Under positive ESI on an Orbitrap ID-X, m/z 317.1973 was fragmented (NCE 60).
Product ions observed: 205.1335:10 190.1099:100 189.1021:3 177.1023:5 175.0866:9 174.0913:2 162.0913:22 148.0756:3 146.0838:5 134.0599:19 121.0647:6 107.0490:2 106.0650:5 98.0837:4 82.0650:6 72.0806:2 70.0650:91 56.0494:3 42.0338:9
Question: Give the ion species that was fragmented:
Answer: [M+H]+
Question: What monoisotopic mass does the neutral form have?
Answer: 316.1899
Question: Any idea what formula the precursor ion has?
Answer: C17H25N4O2+
Question: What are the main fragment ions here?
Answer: 190.1099 C11H14N2O+; 162.0913 C10H12NO+; 70.0650 C4H8N+
Question: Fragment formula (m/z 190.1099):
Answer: C11H14N2O+
Question: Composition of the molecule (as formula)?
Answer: C17H24N4O2
Question: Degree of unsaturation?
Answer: 8
Question: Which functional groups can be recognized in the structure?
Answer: methoxy, tertiary amine, aniline nitrogen, benzene ring, piperazine
Question: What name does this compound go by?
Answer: 1-(2-methoxyphenyl)-4-{[3-(propan-2-yl)-1,2,4-oxadiazol-5-yl]methyl}piperazine
Question: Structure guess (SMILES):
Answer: COc1ccccc1N1CCN(Cc2nc(C(C)C)no2)CC1
